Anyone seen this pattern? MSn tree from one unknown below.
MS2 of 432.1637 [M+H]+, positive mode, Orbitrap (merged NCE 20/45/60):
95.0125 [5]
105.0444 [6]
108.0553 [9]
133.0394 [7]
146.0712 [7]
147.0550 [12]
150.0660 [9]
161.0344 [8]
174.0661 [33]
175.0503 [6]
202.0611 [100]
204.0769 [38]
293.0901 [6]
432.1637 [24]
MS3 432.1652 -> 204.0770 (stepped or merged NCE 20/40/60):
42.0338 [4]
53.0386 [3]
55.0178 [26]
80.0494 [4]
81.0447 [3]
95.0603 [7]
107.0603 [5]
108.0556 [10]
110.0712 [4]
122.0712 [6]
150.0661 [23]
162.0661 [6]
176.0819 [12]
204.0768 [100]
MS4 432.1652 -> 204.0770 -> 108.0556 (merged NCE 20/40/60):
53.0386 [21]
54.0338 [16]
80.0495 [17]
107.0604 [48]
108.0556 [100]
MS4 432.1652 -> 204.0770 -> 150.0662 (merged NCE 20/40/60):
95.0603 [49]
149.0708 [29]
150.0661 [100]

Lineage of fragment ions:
C21H21F3N5O2+ -(C11H11F3N2)-> C10H10N3O2+ -(C3H2O)-> C7H8N3O+
{"formula": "C21H20F3N5O2", "smiles": "Cn1cc(-n2cc(C(=O)N3CCN(c4cccc(C(F)(F)F)c4)CC3)ccc2=O)cn1"}
